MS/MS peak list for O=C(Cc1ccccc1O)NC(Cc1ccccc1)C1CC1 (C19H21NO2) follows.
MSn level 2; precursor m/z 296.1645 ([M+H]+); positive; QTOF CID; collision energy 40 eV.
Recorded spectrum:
+++ (30-100%) at m/z 91.055 [C7H7+]; 107.050 [C7H7O+].
++ (5-30%) at m/z 117.070 [C9H9+]; 145.101 [C11H13+]; 120.081 [C8H10N+]; 135.045 [C8H7O2+]; 79.054 [C6H7+]; 162.128 [C11H16N+]; 130.078 [C10H10+]; 77.039 [C6H5+]; 105.070 [C8H9+]; 143.086 [C11H11+].
CCS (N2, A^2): 168.4
